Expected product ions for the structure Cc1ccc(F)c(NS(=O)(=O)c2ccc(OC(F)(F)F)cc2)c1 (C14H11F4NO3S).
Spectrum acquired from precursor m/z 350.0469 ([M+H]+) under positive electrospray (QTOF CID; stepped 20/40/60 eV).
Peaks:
mz 125.064 abund 100
mz 124.055 abund 40
mz 104.048 abund 6
mz 103.076 abund 3
mz 232.079 abund 2
Ion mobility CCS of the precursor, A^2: 184.1
